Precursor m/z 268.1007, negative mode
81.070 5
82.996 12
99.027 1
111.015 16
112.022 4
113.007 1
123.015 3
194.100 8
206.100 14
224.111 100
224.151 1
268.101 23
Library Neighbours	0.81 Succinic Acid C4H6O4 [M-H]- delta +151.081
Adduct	[M-H]-
Formula	C13H19NO3S
Precursor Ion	C13H18NO3S-
Fragments	224.111 C12H18NOS-, 206.100 C12H16NS-, 194.100 C11H16NS-, 112.022 C5H6NS-, 111.015 C5H5NS-, 82.996 C4H3S-, 81.070 C6H9-
Neutral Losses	CO2 (carbon dioxide) to 224.111
Smiles	O=C(O)c1sccc1CN1CCCCCC1CO
Instrument	Orbitrap ID-X
Collision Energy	stepped or merged NCE 15/20/60
